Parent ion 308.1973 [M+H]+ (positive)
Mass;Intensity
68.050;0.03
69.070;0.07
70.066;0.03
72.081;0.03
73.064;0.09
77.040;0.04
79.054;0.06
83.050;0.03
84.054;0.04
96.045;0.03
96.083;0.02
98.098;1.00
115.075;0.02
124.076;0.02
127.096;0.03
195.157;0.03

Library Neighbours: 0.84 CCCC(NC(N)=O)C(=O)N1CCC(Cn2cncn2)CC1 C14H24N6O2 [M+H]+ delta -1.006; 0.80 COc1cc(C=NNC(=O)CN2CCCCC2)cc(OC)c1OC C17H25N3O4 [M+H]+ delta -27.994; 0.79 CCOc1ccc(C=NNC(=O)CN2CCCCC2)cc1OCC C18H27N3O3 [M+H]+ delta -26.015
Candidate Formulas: C16H25N3O3 (+1.4 ppm), C13H26FN3O4 (-2.3 ppm), C15H30ClNO3 (-4.6 ppm), C14H22FN7 (-6.7 ppm), C16H25F4N (-7.5 ppm); 14 CHNOPSFCl formulas within 10 ppm
Formula: C16H25N3O3
Fragments: 98.098 C6H12N+; 79.054 C6H7+; 77.040 C6H5+; 73.064 C4H9O+; 72.081 C4H10N+; 70.066 C4H8N+; 69.070 C5H9+; 68.050 C4H6N+
Groups: carboxylic acid; amide; piperidine; imidazole
Smiles: CC1CCN(C(=O)CC(C)(C)CC(=O)O)CC1n1ccnc1
Name: 5-[3-(1H-imidazol-1-yl)-4-methylpiperidin-1-yl]-3,3-dimethyl-5-oxopentanoic acid
Instrument: Bruker timsTOF Pro 2
Collision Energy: 60 eV
Ccs: 169.4
